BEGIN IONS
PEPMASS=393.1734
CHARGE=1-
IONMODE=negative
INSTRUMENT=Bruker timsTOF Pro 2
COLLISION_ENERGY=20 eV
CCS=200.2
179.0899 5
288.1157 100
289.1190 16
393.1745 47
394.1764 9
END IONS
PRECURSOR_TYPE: [M-H]-. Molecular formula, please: C22H23FN4O2. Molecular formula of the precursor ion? C22H22FN4O2-. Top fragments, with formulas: 288.1157 C15H15FN3O2-. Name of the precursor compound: 4-(4-fluorophenyl)-N-{1-[2-(pyridin-4-yl)ethyl]-1H-pyrazol-3-yl}oxane-4-carboxamide. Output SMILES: O=C(Nc1ccn(CCc2ccncc2)n1)C1(c2ccc(F)cc2)CCOCC1.
